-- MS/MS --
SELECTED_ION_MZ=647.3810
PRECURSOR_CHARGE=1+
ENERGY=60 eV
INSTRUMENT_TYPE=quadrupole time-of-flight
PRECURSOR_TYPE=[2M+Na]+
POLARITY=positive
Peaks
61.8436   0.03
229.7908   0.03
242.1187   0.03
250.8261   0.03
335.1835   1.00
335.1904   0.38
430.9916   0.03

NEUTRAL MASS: 312.1950
FORMULA: C18H24N4O
PRECURSOR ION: C36H48N8NaO2+
